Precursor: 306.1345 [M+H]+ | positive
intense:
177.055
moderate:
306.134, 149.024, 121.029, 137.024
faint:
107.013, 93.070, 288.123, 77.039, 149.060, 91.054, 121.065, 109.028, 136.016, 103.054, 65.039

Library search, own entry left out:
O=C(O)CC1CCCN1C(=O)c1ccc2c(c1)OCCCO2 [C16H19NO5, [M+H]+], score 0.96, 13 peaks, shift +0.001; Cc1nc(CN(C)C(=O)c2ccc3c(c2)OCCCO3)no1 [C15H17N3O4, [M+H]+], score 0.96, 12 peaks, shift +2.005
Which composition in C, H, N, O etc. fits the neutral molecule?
C16H19NO5
Identify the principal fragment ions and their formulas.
177.055 C10H9O3+; 149.024 C8H5O3+; 137.024 C7H5O3+; 121.029 C7H5O2+; 107.013 C6H3O2+
Calculate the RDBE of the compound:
8
Predicted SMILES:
O=C(c1ccc2c(c1)OCCCO2)N1CCCC(C(=O)O)C1
Structure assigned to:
1-(3,4-dihydro-2H-1,5-benzodioxepine-7-carbonyl)piperidine-3-carboxylic acid
Instrument:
Bruker timsTOF Pro 2
Collision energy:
20/40/60 eV combined
CCS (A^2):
170.4
